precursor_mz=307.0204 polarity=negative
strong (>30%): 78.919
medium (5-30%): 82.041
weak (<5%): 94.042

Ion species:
[M-H]-
What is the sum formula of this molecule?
C12H13BrN4O
Give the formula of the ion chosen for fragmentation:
C12H12BrN4O-
Give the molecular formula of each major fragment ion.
82.041 C3H4N3-; 78.919 Br-
The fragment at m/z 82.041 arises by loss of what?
C9H8BrNO
Inferred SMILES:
Cc1cn(CC(=O)Nc2ccc(Br)c(C)c2)nn1
Instrument:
Bruker timsTOF Pro 2
CE:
60 eV
Collision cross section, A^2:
165.6
